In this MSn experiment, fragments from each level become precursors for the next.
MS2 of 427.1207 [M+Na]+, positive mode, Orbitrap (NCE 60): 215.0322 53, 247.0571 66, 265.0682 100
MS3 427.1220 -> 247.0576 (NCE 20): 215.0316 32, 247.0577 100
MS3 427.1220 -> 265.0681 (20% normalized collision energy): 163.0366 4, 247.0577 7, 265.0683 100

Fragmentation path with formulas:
C17H24NaO11+ -(C6H12O6)-> C11H12NaO5+
C17H24NaO11+ -(C6H10O5)-> C11H14NaO6+
FORMULA	C17H24O11
NP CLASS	Terpenoids; Monoterpenoids
SMILES	COC(=O)C1=COC(OC2OC(CO)C(O)C(O)C2O)C2C(C)CC(=O)C12O
NAME	Hastatoside
REPORTED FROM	Verbena officinalis, Penstemon secundiflorus, Verbena hastata, among others
